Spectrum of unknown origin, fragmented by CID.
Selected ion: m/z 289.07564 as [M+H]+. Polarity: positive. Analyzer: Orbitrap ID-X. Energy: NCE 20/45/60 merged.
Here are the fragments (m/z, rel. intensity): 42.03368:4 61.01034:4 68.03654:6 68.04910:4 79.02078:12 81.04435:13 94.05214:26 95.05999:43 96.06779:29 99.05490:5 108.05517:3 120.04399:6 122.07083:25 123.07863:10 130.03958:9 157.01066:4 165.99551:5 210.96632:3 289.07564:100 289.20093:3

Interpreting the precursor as [M+H]+ gives M = 289.07564 - 1.0073, i.e. 288.0684 Da.
We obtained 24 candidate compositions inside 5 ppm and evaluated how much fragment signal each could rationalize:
C13H12N4O2S +0.9 ppm, 99%
C10H13FN4O3S -3.0 ppm, 97%
C10H10F2N4O4 +4.7 ppm, 89%
Best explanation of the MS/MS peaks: C13H12N4O2S (+0.9 ppm, RDBE 10).
My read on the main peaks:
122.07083 C6H8N3+, loss of C7H5NO2S
96.06779 C5H8N2+, loss of C8H5N2O2S
95.05999 C5H7N2+, loss of C8H6N2O2S
94.05214 C5H6N2+, loss of C8H7N2O2S
81.04435 C4H5N2+, loss of C9H8N2O2S
Fragment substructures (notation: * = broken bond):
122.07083 *N1CCn2nccc2C1
Our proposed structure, N#Cc1ccc(S(=O)(=O)N2CCn3nccc3C2)cc1, matches the formula C13H12N4O2S.
